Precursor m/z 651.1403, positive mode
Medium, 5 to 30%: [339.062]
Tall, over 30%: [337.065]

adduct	[2M+Na]+
formula	C13H18N2O3S2
precursor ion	C26H36N4NaO6S4+
fragments	337.065 C13H18N2NaO3S2+
rdbe	6
instrument	Bruker timsTOF Pro 2
collision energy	stepped 20/40/60 eV
ccs	250.6
